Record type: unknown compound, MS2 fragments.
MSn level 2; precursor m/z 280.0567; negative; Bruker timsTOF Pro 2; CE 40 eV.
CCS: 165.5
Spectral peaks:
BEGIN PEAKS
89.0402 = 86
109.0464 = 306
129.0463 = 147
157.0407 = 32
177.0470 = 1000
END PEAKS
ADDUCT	[M-H]-
NEUTRAL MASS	281.0634
FRAGMENTS	109.0464 C7H6F-
FORMULA	C12H12FN3O2S
SMILES	COCc1nsc(NC(=O)c2cc(C)ccc2F)n1
